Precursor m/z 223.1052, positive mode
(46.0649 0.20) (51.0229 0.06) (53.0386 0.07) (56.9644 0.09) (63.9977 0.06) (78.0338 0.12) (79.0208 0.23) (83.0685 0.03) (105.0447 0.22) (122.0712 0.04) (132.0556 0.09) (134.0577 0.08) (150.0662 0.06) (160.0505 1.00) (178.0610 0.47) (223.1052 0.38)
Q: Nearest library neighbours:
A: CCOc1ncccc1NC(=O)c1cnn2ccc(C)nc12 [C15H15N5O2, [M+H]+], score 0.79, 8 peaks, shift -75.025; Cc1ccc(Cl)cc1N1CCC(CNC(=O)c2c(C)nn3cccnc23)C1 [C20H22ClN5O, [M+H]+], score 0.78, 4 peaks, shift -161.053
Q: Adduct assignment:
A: [M+Na]+
Q: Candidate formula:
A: C9H16N2O3
Q: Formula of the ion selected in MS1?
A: C9H16N2NaO3+
Q: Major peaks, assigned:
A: 134.0577 C6H9NNaO+; 78.0338 C5H4N+; 53.0386 C4H5+; 51.0229 C4H3+; 46.0649 C2H8N+
Q: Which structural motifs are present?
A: carboxylic acid, urea, piperidine
Q: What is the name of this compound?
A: 1-(dimethylcarbamoyl)piperidine-4-carboxylic acid
Q: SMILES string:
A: CN(C)C(=O)N1CCC(C(=O)O)CC1
Q: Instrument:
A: Orbitrap ID-X, MSn scans merged into one pseudo-MS2
Q: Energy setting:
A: stepped or merged NCE 20/30/40/60
